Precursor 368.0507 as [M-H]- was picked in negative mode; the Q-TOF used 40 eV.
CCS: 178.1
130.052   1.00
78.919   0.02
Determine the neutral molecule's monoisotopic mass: 369.0576. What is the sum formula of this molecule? C16H20BrNO4. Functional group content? carboxylic acid; amide; benzene ring; morpholine; aryl bromide. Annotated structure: O=C(O)C1CN(C(=O)CCCCc2ccc(Br)cc2)CCO1. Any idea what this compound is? 4-[5-(4-bromophenyl)pentanoyl]morpholine-2-carboxylic acid.
